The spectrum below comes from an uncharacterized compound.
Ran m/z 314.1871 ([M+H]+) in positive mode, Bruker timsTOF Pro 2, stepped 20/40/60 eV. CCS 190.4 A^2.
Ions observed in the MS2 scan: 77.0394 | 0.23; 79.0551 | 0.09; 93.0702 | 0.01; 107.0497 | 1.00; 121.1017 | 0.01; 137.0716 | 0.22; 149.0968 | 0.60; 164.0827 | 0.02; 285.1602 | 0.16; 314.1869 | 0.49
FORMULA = C18H23N3O2
SMILES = CC(C)Oc1cccc(Cn2cnc3c(c2=O)CCNCC3)c1
